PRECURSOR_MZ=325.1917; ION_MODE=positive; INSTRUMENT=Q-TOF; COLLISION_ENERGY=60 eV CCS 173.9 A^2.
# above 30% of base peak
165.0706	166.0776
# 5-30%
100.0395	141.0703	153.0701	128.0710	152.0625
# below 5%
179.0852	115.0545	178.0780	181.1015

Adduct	[M+H]+
Formula	C20H24N2O2
Smiles	O=C1OCCN1CCCN1CCCC1c1cccc2ccccc12
